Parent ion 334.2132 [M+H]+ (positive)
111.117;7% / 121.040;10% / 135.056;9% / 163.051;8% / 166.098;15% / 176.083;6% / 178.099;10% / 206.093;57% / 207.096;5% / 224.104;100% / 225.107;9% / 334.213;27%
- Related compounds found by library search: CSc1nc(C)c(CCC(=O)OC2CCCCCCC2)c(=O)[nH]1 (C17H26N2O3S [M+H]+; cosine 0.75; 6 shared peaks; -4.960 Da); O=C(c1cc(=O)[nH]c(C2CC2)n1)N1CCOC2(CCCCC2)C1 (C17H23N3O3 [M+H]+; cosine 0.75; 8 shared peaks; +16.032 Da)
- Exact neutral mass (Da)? 333.2052
- Give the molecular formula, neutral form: C18H27N3O3
- Report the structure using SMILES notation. CCC1CCCCC1OCC(=O)Nc1ccc(C(=O)N(C)C)cn1
- So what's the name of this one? 6-{2-[(2-ethylcyclohexyl)oxy]acetamido}-N,N-dimethylpyridine-3-carboxamide
- Instrument: Bruker timsTOF Pro 2
- Energy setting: 20/40/60 eV combined
- CCS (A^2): 189.9
